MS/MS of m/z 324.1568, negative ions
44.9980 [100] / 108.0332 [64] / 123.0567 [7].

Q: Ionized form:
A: [M+HCOO]-
Q: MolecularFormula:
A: C14H21N3O3
Q: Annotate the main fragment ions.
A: 123.0567 C6H7N2O-; 108.0332 C5H4N2O-
Q: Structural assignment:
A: CCC1(NC(=O)Nc2cccnc2OC)CCOCC1
Q: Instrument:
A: Orbitrap ID-X
Q: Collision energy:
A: 60% (normalized)
